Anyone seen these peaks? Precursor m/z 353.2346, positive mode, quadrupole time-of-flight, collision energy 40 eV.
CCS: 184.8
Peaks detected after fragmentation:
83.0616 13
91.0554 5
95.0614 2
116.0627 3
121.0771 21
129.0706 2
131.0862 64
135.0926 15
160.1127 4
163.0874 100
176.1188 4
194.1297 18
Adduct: [M+H]+
Formula: C21H28N4O
Smiles: CN1C(=O)CCC(CNCc2cccc(C3CC3)c2)C1c1nccn1C
